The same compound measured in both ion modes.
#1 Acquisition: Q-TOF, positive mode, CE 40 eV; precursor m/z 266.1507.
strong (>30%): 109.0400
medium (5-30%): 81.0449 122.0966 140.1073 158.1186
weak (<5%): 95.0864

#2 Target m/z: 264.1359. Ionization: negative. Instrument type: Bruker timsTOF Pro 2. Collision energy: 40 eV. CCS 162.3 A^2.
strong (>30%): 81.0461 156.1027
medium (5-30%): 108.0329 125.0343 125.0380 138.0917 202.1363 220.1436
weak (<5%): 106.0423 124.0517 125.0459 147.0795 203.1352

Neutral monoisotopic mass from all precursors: 265.1434 from 266.1507 as [M+H]+; 265.1432 from 264.1359 as [M-H]-.
Question: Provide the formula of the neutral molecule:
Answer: C13H19N3O3
Question: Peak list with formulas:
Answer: from the [M+H]+ precursor, 158.1186 C8H16NO2+; 140.1073 C8H14NO+; 122.0966 C8H12N+; 109.0400 C5H5N2O+; 81.0449 C4H5N2+
Question: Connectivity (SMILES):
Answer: Cc1nc(C(=O)N2CCCCC2CCC(=O)O)c[nH]1
